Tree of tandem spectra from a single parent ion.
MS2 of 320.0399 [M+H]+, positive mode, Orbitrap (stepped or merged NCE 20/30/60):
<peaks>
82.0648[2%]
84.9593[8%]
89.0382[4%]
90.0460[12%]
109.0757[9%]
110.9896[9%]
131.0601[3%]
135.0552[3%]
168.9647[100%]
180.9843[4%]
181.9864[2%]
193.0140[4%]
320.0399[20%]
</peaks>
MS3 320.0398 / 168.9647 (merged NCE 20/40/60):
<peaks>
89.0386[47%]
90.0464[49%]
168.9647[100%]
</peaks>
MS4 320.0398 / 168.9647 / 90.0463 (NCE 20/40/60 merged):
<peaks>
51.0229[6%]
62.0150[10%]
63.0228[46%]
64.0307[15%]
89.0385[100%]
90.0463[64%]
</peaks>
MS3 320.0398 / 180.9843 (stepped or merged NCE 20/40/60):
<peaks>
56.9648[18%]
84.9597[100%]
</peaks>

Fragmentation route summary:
C14H15BrN3O+, minus C7H9N3O gives C7H6Br+, minus Br gives C7H6+
Question: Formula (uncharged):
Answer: C14H14BrN3O
Question: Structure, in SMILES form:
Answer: Cc1ncnc(C(=O)NCc2ccc(Br)cc2)c1C
